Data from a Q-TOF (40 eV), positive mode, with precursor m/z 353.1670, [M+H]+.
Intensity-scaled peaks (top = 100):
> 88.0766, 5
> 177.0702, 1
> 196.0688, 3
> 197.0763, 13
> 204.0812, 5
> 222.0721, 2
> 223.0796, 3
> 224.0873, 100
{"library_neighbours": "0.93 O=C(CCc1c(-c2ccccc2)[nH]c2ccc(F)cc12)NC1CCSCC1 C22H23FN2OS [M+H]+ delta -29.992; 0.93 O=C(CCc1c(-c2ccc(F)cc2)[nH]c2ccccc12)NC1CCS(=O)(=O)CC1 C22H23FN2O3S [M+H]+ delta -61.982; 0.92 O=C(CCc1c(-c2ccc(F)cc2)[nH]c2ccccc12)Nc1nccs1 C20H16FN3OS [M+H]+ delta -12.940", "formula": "C21H21FN2O2", "fragments": "224.0873 C15H11FN+, 223.0796 C15H10FN+, 204.0812 C15H10N+, 88.0766 C4H10NO+", "groups": "amide, alcohol, benzene ring, indole, aryl fluoride", "smiles": "O=C(CCc1c(-c2ccccc2)[nH]c2ccc(F)cc12)N1CC(CO)C1", "name": "3-(5-fluoro-2-phenyl-1H-indol-3-yl)-1-[3-(hydroxymethyl)azetidin-1-yl]propan-1-one"}
